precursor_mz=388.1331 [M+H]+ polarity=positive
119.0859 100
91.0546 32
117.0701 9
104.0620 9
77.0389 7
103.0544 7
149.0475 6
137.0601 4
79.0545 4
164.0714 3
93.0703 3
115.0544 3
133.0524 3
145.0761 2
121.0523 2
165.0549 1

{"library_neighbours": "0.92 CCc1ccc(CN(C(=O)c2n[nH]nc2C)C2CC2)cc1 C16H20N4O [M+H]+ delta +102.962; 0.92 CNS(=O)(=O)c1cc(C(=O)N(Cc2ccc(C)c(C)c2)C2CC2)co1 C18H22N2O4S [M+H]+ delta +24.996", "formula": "C19H21N3O4S", "rdbe": "11", "groups": "sulfone; methoxy; benzene ring", "smiles": "COc1ccc(-c2nnc(S(=O)(=O)Cc3cc(C)cc(C)c3)[nH]2)c(OC)c1", "instrument": "Bruker timsTOF Pro 2", "collision_energy": "60 eV", "ccs": "188.2"}
